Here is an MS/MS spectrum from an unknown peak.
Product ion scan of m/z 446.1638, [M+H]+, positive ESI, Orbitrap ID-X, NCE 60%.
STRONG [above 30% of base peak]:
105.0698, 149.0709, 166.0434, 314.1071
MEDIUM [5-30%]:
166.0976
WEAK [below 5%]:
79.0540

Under [M+H]+, neutral M equals 446.1638 - 1.0073 = 445.1565 Da.
Neutral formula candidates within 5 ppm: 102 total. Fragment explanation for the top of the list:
C13H23ClF3N9O3 +0.2 ppm, 100%
C19H24ClN9S +0.3 ppm, 100%
C21H21F2N5O4 +0.8 ppm, 100%
C24H23N5O2S -1.6 ppm, 100%
C18H22F3N5O5 -1.8 ppm, 100%
While C24H23N5O2S and C19H24ClN9S explain an equal share of the peaks, the assignment goes to C24H23N5O2S (-1.6 ppm, RDBE 16).
Main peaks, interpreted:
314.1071 C15H16N5OS+, loss of C9H8O
166.0434 C7H8N3S+, loss of C17H16N2O2
149.0709 C8H9N2O+, loss of C16H15N3OS
105.0698 C8H9+, loss of C16H15N5O2S
79.0540 C6H7+, loss of C18H17N5O2S
Annotation: Cc1cccc(CC(=O)Nc2cc(-c3cccs3)nn2-c2nc(=O)c3c([nH]2)CCCC3)c1, C24H23N5O2S
Be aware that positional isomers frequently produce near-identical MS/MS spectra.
